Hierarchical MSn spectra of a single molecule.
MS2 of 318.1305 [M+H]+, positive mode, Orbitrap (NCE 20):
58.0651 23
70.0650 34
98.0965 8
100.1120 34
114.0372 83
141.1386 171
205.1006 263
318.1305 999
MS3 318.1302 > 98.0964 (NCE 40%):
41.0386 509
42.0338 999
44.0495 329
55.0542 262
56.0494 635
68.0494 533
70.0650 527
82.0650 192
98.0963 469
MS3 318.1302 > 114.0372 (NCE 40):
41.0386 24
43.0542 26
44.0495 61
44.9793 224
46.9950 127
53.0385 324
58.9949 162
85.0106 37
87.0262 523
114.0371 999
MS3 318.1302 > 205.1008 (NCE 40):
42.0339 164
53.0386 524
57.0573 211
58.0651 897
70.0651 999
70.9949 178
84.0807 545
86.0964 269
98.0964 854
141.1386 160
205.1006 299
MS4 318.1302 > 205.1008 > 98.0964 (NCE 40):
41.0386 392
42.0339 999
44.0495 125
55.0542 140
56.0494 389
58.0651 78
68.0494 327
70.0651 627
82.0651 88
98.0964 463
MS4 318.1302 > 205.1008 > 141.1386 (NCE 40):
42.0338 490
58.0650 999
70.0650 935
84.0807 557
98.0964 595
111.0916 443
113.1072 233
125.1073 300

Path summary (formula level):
C13H24N3O2S2+ -(C7H12N2O2S2)-> C6H12N+
C13H24N3O2S2+ -(C8H16N2O2S)-> C5H8NS+
C13H24N3O2S2+ -(C5H7NS)-> C8H17N2O2S+ -(C2H5NO2S)-> C6H12N+
C13H24N3O2S2+ -(C5H7NS)-> C8H17N2O2S+ -(O2S)-> C8H17N2+
1. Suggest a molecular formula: C13H23N3O2S2
2. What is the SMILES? CCC1CN(C)CCCN1S(=O)(=O)c1nc(C)c(C)s1
